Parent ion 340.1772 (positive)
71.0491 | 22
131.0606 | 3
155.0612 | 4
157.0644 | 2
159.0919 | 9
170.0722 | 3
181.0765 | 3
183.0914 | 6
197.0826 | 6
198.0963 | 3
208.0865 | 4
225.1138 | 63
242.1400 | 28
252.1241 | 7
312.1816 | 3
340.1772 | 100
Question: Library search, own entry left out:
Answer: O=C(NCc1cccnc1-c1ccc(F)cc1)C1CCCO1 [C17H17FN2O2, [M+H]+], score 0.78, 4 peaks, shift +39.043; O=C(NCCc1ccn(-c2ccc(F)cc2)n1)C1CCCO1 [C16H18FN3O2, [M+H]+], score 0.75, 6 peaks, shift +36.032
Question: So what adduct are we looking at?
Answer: [M+H]+
Question: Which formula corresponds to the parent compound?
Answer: C18H21N5O2
Question: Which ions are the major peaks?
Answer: 252.1241 C14H14N5+, 242.1400 C13H16N5+, 225.1138 C13H13N4+, 208.0865 C13H10N3+, 197.0826 C11H9N4+, 183.0914 C12H11N2+, 155.0612 C10H7N2+, 71.0491 C4H7O+
Question: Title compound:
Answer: N-[3-(5-amino-4-cyano-1-phenyl-1H-pyrazol-3-yl)propyl]oxolane-2-carboxamide
Question: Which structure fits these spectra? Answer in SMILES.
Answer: N#Cc1c(CCCNC(=O)C2CCCO2)nn(-c2ccccc2)c1N
Question: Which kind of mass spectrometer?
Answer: Bruker timsTOF Pro 2
Question: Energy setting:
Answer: stepped 20/40/60 eV
Question: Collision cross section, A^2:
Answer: 185.7
